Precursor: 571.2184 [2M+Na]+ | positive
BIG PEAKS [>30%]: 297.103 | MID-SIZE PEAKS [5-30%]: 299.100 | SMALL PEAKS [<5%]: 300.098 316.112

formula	C15H18N2OS
rdbe	8
instrument	Bruker timsTOF Pro 2
collision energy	20 eV
ccs	245.6
